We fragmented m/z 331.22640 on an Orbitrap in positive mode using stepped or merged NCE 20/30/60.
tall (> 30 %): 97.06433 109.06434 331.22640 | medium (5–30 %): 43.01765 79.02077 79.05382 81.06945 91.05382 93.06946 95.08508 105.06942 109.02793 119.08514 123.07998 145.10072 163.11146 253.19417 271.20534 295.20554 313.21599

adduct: [M+H]+
formula: C21H30O3
fragments: 109.06434 C7H9O+, 97.06433 C6H9O+, 43.01765 C2H3O+
class: Lipids and lipid-like molecules > Steroids and steroid derivatives > Pregnane steroids
np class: Terpenoids / Steroids
name: hydroxyprogesterone
smiles: CC(=O)C1(O)CCC2C3CCC4=CC(=O)CCC4(C)C3CCC21C
main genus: Homo
